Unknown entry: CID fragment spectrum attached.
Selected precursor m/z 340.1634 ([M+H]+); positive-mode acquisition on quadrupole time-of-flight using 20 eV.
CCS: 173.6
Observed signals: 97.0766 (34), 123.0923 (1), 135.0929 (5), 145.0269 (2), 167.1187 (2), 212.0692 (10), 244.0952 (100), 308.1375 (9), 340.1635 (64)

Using [M+H]+, the arithmetic 340.1634 - 1.0073 gives 339.1561 Da for M.
Elemental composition C17H20F3N3O (+0.8 ppm, RDBE 8), picked from 45 formulas within 10 ppm.
The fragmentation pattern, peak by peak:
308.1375 C16H17F3N3+, loss of methanol (CH4O)
244.0952 C12H13F3NO+, loss of C5H8N2
212.0692 C11H9F3N+, loss of C6H12N2O
97.0766 C5H9N2+, loss of C12H12F3NO
Substructures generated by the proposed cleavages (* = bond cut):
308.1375 *C1CC(c2nc(C)c(C)[nH]2)N(Cc2cc(F)c(F)cc2F)C1
244.0952 *C1CC(OC)CN1Cc1cc(F)c(F)cc1F
212.0692 *C1CC(*)N(Cc2cc(F)c(F)cc2F)C1
97.0766 *c1nc(C)c(C)[nH]1
These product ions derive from COC1CC(c2nc(C)c(C)[nH]2)N(Cc2cc(F)c(F)cc2F)C1, molecular formula C17H20F3N3O.
